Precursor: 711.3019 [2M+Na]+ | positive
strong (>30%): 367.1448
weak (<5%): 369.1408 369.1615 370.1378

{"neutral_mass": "344.1558", "formula": "C19H24N2O2S", "fragments": "367.1448 C19H24N2NaO2S+", "rdbe": "9", "instrument": "Bruker timsTOF Pro 2", "collision_energy": "60 eV", "ccs": "256.4"}
